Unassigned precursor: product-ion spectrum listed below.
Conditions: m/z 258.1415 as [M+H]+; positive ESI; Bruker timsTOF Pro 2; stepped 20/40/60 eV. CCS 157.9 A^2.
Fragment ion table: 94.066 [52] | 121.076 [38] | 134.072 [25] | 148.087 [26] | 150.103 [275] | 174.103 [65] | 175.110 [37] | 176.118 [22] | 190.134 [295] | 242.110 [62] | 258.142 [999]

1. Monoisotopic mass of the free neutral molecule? 257.1340
2. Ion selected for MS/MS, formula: C12H18F2N3O+
3. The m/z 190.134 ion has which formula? C11H16N3+
4. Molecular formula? C12H17F2N3O
5. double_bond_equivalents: 5
6. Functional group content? aniline nitrogen, pyrrolidine, pyrimidine
7. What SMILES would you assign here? n1ccc(N2CCC(OC(F)F)C2)nc1C(C)C
